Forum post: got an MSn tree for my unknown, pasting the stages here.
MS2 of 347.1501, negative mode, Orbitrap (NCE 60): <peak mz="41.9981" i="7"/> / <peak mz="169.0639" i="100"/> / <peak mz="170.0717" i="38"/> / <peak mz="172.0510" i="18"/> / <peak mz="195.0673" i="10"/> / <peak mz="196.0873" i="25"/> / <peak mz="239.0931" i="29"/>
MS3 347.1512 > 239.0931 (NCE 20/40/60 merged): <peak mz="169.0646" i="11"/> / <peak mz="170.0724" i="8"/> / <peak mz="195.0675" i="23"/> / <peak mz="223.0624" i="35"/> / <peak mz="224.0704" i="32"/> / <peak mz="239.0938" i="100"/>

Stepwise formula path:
C20H19N4O2- -(C7H8O)-> C13H11N4O-
ADDUCT	[M-H]-
FORMULA	C20H20N4O2
SMILES	N(c1ccc(C(=O)NC(C)C(O)c2ccccc2)cc1)c1ncccn1
